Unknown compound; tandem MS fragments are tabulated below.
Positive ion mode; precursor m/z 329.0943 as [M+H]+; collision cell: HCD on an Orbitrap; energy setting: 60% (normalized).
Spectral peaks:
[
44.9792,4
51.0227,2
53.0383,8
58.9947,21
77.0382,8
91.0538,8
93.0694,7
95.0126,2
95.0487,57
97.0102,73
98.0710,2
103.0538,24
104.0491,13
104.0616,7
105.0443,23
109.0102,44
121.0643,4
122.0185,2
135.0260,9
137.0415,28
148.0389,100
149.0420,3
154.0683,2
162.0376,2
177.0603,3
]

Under [M+H]+, neutral M equals 329.0943 - 1.0073 = 328.0870 Da.
5 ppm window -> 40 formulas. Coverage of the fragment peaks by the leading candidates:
C11H17N6O2PS -0.3 ppm, 100%
C12H17ClN6OS -0.9 ppm, 99%
C10H13FN8O2S +1.2 ppm, 100%
C17H16N2O3S -3.5 ppm, 99%
C13H12N8OS +4.7 ppm, 99%
NOTE: C17H16N2O3S and C11H17N6O2PS tie on coverage -> reporting C17H16N2O3S (-3.5 ppm, RDBE 11)
Formulas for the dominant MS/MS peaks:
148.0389 C8H6NO2+, loss of C9H11NOS
137.0415 C8H9S+, loss of C9H8N2O3
135.0260 C8H7S+, loss of C9H10N2O3
109.0102 C6H5S+, loss of C11H12N2O3
104.0491 C7H6N+, loss of C10H11NO3S
97.0102 C5H5S+, loss of C12H12N2O3
95.0487 C6H7O+, loss of C11H10N2O2S
Structural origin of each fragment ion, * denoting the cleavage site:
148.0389 *Cn1c(=O)oc2ccccc21
137.0415 *CC1(c2ccsc2)CC1
135.0260 *CC1(c2ccsc2)CC1
What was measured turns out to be O=C(Cn1c(=O)oc2ccccc21)NCC1(c2ccsc2)CC1, i.e. C17H16N2O3S.
